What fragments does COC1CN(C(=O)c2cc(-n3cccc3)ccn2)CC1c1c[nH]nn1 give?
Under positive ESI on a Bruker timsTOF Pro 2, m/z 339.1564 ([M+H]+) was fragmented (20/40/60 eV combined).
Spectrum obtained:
```text
339.157: 0.46
311.151: 0.09
294.125: 0.12
279.125: 0.11
261.114: 0.22
200.082: 0.11
171.056: 0.10
143.061: 1.00
142.053: 0.16
116.050: 0.37
108.069: 0.23
89.039: 0.09
```
CCS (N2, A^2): 181.2
